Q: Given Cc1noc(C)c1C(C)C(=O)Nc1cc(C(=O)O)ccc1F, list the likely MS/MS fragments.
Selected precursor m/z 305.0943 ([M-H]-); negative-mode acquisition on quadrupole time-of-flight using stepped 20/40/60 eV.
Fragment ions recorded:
110.0411 [19] <C6H5FN->
118.0302 [100] <C7H4NO->
124.0769 [11] <C7H10NO->
172.0771 [56]
200.0720 [56]
244.0618 [10]
261.1044 [46] <C14H14FN2O2->
305.0949 [54] <C15H14FN2O4->
